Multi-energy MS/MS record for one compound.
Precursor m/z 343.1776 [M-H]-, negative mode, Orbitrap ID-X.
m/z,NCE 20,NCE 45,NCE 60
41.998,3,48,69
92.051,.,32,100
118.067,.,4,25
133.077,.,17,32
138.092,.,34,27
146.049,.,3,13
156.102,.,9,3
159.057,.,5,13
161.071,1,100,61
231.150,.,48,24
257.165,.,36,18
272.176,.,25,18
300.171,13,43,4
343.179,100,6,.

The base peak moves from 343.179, C18H23N4O3-, at the lowest energy to 92.051, C6H6N-, at the highest.
{"fragments": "300.171 C17H22N3O2-; 272.176 C16H22N3O-; 257.165 C16H21N2O-; 231.150 C14H19N2O-; 161.071 C9H9N2O-; 159.057 C9H7N2O-; 146.049 C8H6N2O-; 138.092 C8H12NO-", "formula": "C18H24N4O3", "smiles": "CC1(c2cccc(NC(=O)CCC3CCNCC3)c2)NC(=O)NC1=O"}
